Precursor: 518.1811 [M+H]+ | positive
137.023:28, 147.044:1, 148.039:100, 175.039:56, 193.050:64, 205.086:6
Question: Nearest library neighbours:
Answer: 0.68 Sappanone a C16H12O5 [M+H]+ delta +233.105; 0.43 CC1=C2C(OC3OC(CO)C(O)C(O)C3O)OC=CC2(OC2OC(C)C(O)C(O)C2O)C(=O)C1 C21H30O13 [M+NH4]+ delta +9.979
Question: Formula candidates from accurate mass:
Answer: C29H27NO8 (+0.3 ppm), C18H32FN3O11S (-0.6 ppm), C20H27ClF3N9S (-2.4 ppm), C14H26ClF6N9O3 (-2.5 ppm), C21H38Cl2NO7P (-4.8 ppm); 196 CHNOPSFCl formulas within 5 ppm
Question: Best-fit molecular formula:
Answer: C29H27NO8
Question: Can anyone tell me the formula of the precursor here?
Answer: C29H28NO8+
Question: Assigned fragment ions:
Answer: 193.050 C10H9O4+, 175.039 C10H7O3+, 148.039 C8H6NO2+
Question: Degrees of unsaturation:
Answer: 17
Question: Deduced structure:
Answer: O=C(O)CCc1cc(C(=O)c2ccc(OC3CCCC3)cc2O)ccc1OCc1ccc2c(=O)[nH]oc2c1
Question: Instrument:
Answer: Orbitrap ID-X
Question: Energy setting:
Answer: 30% (normalized)
